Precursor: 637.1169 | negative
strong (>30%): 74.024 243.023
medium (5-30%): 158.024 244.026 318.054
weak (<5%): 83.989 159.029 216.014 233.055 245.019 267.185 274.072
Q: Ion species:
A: [2M-H]-
Q: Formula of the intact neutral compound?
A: C14H13N3O4S
Q: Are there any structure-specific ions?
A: 74.024 = glycinate
Q: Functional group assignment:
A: carboxylic acid; amide; benzene ring; thiazole
Q: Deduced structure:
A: c1(C(=O)Nc2ccc(CC(=O)NCC(=O)O)cc2)cscn1
Q: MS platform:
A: Bruker timsTOF Pro 2
Q: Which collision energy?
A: 60 eV
Q: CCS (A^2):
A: 254.2
